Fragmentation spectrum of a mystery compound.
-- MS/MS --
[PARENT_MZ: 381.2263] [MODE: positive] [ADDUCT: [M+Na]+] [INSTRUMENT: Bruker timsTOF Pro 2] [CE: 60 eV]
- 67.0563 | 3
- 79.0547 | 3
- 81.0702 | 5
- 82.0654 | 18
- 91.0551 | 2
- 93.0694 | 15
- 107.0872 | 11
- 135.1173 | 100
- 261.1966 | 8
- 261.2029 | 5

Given [M+Na]+, one obtains M = 381.2263 - 22.9892 = 358.2371 Da.
Filtering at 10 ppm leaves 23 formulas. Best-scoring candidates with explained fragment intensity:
C20H30N4O2 +0.6 ppm, 98%
C13H30N10S -1.3 ppm, 98%
C15H31ClN8 +3.0 ppm, 98%
C18H29F3N4 +7.4 ppm, 98%
C16H26N10 +8.1 ppm, 98%
C20H30N4O2 and C16H26N10 explain the fragments about equally well. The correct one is C20H30N4O2 (+0.6 ppm, RDBE 8).
Product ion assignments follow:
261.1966 C16H25N2O+, loss of C4H5N2NaO
135.1173 C10H15+, loss of C10H15N4NaO2
107.0872 C8H11+, loss of C12H19N4NaO2
93.0694 C7H9+, loss of C13H21N4NaO2
82.0654 C5H8N+, loss of C15H22N3NaO2
81.0702 C6H9+, loss of C14H21N4NaO2
The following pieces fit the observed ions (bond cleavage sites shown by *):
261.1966 *C1CCCN1CC(=O)NC1C2CC3CC(C2)CC1C3
135.1173 *C1C2CC3CC(C2)CC1C3
82.0654 *CN1CCCC1*
Taken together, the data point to C1C2CC3CC1C(NC(=O)CN1CCCC1c1noc(CC)n1)C(C2)C3 (C20H30N4O2).
